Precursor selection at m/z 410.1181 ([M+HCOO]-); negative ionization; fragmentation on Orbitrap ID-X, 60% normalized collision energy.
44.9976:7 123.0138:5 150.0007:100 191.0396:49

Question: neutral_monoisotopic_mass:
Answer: 365.1198
Question: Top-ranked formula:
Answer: C20H19N3O2S
Question: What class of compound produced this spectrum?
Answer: Anilides
Question: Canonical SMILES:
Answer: O=C(Nc1ccc(SCc2nnc(-c3ccccc3C)o2)cc1)C1CC1
Question: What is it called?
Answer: N-[4-({[5-(2-METHYLPHENYL)-1,3,4-OXADIAZOL-2-YL]METHYL}SULFANYL)PHENYL]CYCLOPROPANECARBOXAMIDE
